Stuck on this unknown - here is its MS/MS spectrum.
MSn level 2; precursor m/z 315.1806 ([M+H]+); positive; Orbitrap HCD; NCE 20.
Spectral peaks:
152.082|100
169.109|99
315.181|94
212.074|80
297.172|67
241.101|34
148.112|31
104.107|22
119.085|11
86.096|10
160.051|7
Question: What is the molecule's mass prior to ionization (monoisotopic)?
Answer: 314.1743
Question: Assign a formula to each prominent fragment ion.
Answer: 297.172 C17H21N4O+, 169.109 C7H13N4O+, 160.051 C8H6N3O+, 152.082 C7H10N3O+, 148.112 C10H14N+, 119.085 C9H11+, 86.096 C5H12N+
Question: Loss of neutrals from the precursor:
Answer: H2O (water) to 297.172
Question: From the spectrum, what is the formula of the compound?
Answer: C17H22N4O2
Question: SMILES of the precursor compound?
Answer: Cc1nc(C2COCC2NC(=O)Cc2ccc(C)c(C)c2)n[nH]1
Question: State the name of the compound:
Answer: rac-2-(3,4-dimethylphenyl)-N-[(3R,4R)-4-(5-methyl-1H-1,2,4-triazol-3-yl)oxolan-3-yl]acetamide
